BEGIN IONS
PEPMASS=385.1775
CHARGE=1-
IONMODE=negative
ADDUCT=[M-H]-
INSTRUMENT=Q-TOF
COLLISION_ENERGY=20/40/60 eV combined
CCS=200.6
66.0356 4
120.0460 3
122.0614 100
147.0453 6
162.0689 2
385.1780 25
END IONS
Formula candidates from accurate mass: C27H24F2 (+0.4 ppm), C21H26N2O5 (+1.6 ppm), C16H27ClN6O3 (+3.8 ppm), C17H27F5N2S (+8.5 ppm), C15H24F2N8S (+9.1 ppm); 86 CHNOPSFCl formulas within 10 ppm. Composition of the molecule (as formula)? C21H26N2O5. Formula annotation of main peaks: 147.0453 C9H7O2-, 122.0614 C7H8NO-, 66.0356 C4H4N-. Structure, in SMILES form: COc1cc2c(cc1OC)C(CC(=O)O)N(Cc1noc3c1CCCC3)CC2.
